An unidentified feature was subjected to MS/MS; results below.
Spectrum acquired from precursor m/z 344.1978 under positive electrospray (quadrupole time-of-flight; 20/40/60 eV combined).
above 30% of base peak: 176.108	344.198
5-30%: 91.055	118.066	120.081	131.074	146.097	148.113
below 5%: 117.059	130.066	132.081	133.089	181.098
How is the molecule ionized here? [M+H]+. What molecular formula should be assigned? C19H25N3O3. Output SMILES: Cc1noc(C)c1CC(=O)N(C)Cc1ccccc1N1CCOCC1. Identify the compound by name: 2-(3,5-dimethyl-1,2-oxazol-4-yl)-N-methyl-N-{[2-(morpholin-4-yl)phenyl]methyl}acetamide.
